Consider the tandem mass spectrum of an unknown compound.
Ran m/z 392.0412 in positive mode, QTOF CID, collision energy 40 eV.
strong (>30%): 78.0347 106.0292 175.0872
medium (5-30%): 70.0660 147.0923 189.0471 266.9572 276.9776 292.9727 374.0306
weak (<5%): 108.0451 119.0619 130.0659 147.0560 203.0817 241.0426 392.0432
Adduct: [M+H]+
Neutral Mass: 391.0332
Precursor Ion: C17H16BrFN3O2+
Neutral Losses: H2O (water) to 374.0306
Diagnostic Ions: 70.0660 = pyrrolinium (proline/pyrrolidine immonium)
Formula: C17H15BrFN3O2
Rdbe: 11
Groups: amide, benzene ring, pyridine, pyrrolidine, aryl fluoride, aryl bromide
Smiles: O=C(Nc1ccc(F)cc1Br)c1cccc(C(=O)N2CCCC2)n1
